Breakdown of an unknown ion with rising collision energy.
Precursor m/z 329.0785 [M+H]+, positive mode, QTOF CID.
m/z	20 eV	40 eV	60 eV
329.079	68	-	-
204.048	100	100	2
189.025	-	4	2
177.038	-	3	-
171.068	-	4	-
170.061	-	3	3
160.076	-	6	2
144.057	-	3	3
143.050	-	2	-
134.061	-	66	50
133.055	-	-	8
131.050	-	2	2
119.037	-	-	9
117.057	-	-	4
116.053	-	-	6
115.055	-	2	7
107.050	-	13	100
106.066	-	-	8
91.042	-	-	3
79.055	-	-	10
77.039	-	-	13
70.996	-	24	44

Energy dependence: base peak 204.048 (C11H10NOS+) at low CE -> 107.050 (C7H7O+) at high CE.
Question: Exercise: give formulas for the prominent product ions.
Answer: 204.048 C11H10NOS+, 107.050 C7H7O+, 77.039 C6H5+
Question: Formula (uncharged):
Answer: C17H16N2OS2
Question: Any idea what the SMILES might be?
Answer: COc1ccccc1-c1nc(CSc2ccc(C)cn2)cs1
